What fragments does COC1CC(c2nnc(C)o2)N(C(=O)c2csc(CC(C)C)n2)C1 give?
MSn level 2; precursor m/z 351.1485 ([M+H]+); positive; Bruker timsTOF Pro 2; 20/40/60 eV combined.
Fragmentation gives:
84.9741 (22), 99.0266 (49), 140.0533 (56), 168.0484 (999), 170.0450 (54), 267.1165 (364), 269.1136 (24), 351.1490 (192)
Collision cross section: 181.4
